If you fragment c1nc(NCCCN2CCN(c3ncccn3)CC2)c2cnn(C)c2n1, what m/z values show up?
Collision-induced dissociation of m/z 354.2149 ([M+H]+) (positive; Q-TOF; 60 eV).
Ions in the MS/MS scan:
162.0780 100
190.1094 34
133.0513 28
122.0717 7
148.0877 6
149.0699 3
Collision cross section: 186.5
